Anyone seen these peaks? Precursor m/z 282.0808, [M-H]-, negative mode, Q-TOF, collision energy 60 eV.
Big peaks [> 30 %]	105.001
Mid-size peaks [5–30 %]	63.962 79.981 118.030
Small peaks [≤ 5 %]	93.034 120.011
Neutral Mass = 283.0878
Precursor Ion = C13H16NO4S-
Fragments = 118.030 C7H4NO-; 105.001 C3H5O2S-; 63.962 O2S-
Formula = C13H17NO4S
Rdbe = 6
Groups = alcohol, sulfonamide, benzene ring
Smiles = O=S(=O)(NC1c2ccccc2OCC1CO)C1CC1
